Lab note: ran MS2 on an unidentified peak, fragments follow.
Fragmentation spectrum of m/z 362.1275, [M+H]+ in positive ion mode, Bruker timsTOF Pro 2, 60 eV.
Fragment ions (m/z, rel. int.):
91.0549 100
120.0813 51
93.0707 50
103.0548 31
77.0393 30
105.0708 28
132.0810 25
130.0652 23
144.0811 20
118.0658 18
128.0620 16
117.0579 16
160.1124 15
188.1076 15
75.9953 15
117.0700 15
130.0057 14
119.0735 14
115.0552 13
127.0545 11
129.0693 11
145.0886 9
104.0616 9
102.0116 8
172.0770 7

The [M+H]+ assignment implies a neutral mass of 362.1275 - 1.0073 = 361.1202 Da.
Taking C18H20ClN3O3 from the 91 candidates at 10 ppm (+2.5 ppm error, RDBE 10).
Product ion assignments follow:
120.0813 C8H10N+, loss of C10H11ClN2O3
103.0548 C8H7+, loss of C10H14ClN3O3
93.0707 C7H9+, loss of C11H12ClN3O3
91.0549 C7H7+, loss of C11H14ClN3O3; benzyl/tropylium
77.0393 C6H5+, loss of C12H16ClN3O3; phenyl
Substructures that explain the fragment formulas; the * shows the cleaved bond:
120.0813 *Cc1ccc(CN*)cc1
103.0548 *Cc1ccc(C*)cc1
77.0393 *c1ccc(*)cc1
So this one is 2-(5-chloro-3-methyl-1,2-oxazol-4-yl)-N-({4-[(2-oxopyrrolidin-1-yl)methyl]phenyl}methyl)acetamide, C18H20ClN3O3, with SMILES C(=O)(Cc1c(C)noc1Cl)NCc1ccc(CN2CCCC2=O)cc1.
